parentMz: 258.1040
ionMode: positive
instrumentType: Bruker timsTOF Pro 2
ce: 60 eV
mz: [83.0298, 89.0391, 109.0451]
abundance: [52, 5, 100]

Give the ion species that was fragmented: [M+H]+. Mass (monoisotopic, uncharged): 257.0964. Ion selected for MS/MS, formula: C14H13FN3O+. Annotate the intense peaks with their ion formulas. 109.0451 C7H6F+, 89.0391 C7H5+. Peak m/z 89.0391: C7H5+. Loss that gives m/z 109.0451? C7H7N3O. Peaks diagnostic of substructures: 109.0451 = fluorobenzyl. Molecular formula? C14H12FN3O. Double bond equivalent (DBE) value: 10. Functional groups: aniline nitrogen; nitrile; benzene ring; aryl fluoride. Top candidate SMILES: C(=C)(C)c1nc(C#N)c(NCc2ccc(F)cc2)o1.
